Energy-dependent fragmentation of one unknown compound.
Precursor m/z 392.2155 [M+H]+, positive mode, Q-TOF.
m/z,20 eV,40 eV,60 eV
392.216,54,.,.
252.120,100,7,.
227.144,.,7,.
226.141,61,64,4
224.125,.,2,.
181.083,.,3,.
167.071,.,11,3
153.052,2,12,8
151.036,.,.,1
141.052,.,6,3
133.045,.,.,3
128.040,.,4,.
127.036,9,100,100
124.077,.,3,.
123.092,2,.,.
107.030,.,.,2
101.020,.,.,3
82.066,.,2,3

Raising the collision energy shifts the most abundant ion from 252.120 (C14H16F2NO+) to 127.036 (C7H5F2+).
- What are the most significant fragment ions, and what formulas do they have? 252.120 C14H16F2NO+; 226.141 C13H18F2N+; 153.052 C9H7F2+; 127.036 C7H5F2+
- Anyone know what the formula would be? C21H27F2N3O2
- SMILES: Cc1noc(C)c1CCNC(=O)N1CCC(CCc2ccc(F)cc2F)CC1
- Proposed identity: 4-[2-(2,4-difluorophenyl)ethyl]-N-[2-(3,5-dimethyl-1,2-oxazol-4-yl)ethyl]piperidine-1-carboxamide
